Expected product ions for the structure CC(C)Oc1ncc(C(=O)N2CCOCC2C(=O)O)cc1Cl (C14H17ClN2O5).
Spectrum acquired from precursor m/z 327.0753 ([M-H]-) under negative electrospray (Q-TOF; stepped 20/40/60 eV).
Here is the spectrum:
**high (> 30 %)** 127.9906 / 170.0378 / 214.0278
**mid (5–30 %)** 283.0851 / 327.0755
**low (≤ 5 %)** 223.0274
Ion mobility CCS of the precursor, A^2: 246.4
